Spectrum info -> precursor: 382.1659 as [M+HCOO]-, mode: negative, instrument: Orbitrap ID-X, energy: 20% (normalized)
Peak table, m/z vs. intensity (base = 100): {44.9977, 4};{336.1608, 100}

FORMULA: C21H23NO3
SMILES: COc1cccc(C2(NC(=O)C3CCCc4c(O)cccc43)CC2)c1
